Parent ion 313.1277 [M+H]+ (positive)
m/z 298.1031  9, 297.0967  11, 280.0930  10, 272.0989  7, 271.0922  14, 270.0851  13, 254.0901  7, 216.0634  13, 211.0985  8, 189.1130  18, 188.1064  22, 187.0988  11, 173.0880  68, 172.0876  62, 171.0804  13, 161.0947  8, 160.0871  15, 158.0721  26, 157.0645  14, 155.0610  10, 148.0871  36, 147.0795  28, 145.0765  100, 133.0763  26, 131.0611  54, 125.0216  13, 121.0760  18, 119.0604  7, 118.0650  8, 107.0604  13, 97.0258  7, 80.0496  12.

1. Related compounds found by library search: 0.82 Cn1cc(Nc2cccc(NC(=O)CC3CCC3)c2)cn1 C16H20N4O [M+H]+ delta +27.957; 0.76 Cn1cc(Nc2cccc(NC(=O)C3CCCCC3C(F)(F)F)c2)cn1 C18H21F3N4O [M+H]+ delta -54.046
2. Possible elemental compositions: C14H15F3N4O (+2.0 ppm), C12H20F3N2O2P (-3.3 ppm), C17H14F2N4 (+5.7 ppm), C11H24N2O4S2 (+8.6 ppm), C10H22Cl2N6O (-8.9 ppm); 43 CHNOPSFCl formulas within 10 ppm
3. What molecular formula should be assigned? C14H15F3N4O
4. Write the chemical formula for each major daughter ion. 145.0765 C9H9N2+; 133.0763 C8H9N2+; 121.0760 C7H9N2+
5. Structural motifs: amide, aniline nitrogen, benzene ring, pyrazole, trifluoromethyl
6. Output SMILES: Cn1cc(Nc2cccc(NC(=O)CCC(F)(F)F)c2)cn1
7. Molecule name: 4,4,4-trifluoro-N-{3-[(1-methyl-1H-pyrazol-4-yl)amino]phenyl}butanamide
8. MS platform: Bruker timsTOF Pro 2
9. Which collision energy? 40 eV
10. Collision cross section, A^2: 173.3
